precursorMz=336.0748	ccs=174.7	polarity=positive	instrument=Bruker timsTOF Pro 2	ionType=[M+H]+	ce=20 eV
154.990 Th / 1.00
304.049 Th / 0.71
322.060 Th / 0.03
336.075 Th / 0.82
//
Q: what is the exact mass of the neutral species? 335.0673
Which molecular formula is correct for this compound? C15H14ClN3O4
Main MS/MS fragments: 304.049 C14H11ClN3O3+, 154.990 C7H4ClO2+
Assigned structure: c12c(C(=O)OC)n[nH]c1CCN(C(=O)c1cc(O)ccc1Cl)C2
